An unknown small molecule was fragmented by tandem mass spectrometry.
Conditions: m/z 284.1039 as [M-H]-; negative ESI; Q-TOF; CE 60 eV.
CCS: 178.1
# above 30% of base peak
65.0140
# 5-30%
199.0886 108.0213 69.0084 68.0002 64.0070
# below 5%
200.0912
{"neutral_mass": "285.1113", "precursor_ion": "C15H14N3O3-", "fragments": "108.0213 C4H2N3O-, 65.0140 C3HN2-, 64.0070 C3N2-", "formula": "C15H15N3O3", "rdbe": "10", "groups": "carboxylic acid, amide, benzene ring, pyrazole", "smiles": "CC1(C(=O)Nc2cc(C(=O)O)[nH]n2)CCc2ccccc21", "name": "3-(1-methyl-2,3-dihydro-1H-indene-1-amido)-1H-pyrazole-5-carboxylic acid"}
